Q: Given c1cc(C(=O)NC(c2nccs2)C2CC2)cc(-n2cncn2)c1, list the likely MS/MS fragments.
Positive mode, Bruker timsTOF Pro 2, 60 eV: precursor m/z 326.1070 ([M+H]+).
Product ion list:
#Product m/z;rel. int.;ion
90.0349;8;C6H4N+
98.0070;23;C4H4NS+
99.0144;8;C4H5NS+
105.0580;8;
123.0147;100;C6H5NS+
136.0225;55;C7H6NS+
138.0382;32;C7H8NS+
144.0565;7;C8H6N3+
Ion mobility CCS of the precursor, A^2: 180.2
